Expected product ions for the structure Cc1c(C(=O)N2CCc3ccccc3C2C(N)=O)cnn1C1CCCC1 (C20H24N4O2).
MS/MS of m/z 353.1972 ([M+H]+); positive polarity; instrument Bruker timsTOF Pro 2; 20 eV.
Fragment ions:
LARGE (>30%)	177.102, 308.176
MEDIUM (5-30%)	336.171, 353.197
SMALL (<5%)	109.040, 240.113
CCS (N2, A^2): 273.8
